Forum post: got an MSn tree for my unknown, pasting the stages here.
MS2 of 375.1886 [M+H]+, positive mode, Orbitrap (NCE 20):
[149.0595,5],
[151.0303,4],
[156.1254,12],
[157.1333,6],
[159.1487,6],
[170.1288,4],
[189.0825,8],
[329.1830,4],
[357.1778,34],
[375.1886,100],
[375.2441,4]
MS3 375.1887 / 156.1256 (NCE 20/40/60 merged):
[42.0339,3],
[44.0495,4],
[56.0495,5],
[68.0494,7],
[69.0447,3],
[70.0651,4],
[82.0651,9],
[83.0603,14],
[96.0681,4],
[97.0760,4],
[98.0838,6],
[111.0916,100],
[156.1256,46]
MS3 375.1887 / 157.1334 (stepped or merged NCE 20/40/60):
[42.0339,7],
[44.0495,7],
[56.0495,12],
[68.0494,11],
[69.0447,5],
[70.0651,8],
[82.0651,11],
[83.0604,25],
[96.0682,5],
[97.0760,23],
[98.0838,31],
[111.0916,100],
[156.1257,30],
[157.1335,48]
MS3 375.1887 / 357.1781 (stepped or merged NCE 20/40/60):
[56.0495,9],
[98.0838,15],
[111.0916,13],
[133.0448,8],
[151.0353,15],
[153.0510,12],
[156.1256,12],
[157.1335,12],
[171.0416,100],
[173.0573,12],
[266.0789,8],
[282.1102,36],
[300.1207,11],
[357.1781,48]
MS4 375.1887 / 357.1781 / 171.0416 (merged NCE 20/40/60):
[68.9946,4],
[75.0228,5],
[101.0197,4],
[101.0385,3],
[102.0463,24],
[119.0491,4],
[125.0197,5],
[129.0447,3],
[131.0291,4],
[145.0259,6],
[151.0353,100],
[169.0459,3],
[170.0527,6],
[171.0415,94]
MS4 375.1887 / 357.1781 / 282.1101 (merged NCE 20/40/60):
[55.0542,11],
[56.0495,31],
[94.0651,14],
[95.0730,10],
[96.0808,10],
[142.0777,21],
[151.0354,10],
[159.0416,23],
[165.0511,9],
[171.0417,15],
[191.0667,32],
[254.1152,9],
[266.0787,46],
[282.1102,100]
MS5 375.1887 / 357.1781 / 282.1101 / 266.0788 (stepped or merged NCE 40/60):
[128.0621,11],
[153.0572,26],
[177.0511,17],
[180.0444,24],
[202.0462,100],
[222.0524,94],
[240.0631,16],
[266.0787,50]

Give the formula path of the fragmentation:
C18H26F3N2O3+, minus C10H10F3O2 gives C8H16N2O+
C18H26F3N2O3+, minus C10H9F3O2 gives C8H17N2O+
C18H26F3N2O3+, minus H2O gives C18H24F3N2O2+, minus C9H18N2O2 gives C9H6F3+
C18H26F3N2O3+, minus H2O gives C18H24F3N2O2+, minus C3H9NO gives C15H15F3NO+, minus CH4 gives C14H11F3NO+
Elemental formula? C18H25F3N2O3. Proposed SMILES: FC(F)(F)c1ccccc1C(C)(O)C(=O)N1CCN(CC(C)O)C(C)C1.
